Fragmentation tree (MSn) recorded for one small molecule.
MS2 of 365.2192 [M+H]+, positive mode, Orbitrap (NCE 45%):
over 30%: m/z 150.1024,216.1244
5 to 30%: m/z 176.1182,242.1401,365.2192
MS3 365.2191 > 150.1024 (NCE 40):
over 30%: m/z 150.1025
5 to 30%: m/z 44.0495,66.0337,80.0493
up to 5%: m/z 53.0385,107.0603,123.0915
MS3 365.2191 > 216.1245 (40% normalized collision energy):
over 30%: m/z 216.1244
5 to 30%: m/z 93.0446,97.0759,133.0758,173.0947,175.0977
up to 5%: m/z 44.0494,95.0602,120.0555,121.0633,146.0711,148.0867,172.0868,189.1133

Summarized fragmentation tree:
C19H25N8+ -(C11H13N5)-> C8H12N3+
C19H25N8+ -(C8H11N3)-> C11H14N5+
1. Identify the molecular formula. C19H24N8
2. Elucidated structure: c1c(C)nn(-c2cc(N3CCN(c4ncnc(C)c4C)CC3)ncn2)c1C
